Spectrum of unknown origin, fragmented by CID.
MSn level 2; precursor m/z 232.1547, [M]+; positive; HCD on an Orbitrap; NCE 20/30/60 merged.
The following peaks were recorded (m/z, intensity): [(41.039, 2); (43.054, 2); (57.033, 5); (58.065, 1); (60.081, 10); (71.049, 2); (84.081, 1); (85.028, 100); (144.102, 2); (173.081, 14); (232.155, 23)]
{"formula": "C11H22NO4+", "smiles": "CCCC(=O)OC(CC(=O)O)C[N+](C)(C)C", "name": "O-Butanoylcarnitine", "reported_from": "Homo sapiens, Caenorhabditis elegans"}
